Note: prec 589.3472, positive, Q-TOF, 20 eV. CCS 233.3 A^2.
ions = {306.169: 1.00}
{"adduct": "[2M+Na]+", "neutral_mass": "283.1784", "formula": "C15H25NO4"}
